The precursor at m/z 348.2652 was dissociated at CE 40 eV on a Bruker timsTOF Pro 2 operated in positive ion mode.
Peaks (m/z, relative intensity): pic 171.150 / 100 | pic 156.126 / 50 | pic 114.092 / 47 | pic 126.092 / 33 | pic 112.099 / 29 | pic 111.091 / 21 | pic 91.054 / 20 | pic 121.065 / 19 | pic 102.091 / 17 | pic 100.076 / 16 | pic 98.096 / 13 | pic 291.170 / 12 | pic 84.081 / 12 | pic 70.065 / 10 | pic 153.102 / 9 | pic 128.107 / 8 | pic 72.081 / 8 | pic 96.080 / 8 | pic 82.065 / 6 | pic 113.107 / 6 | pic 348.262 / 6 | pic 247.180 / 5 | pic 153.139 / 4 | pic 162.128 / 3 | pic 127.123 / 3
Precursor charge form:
[M+H]+
Best-fit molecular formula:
C20H33N3O2
Please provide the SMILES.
CCC(CNC(=O)CN1CCN(CC(C)O)C(C)C1)c1ccccc1
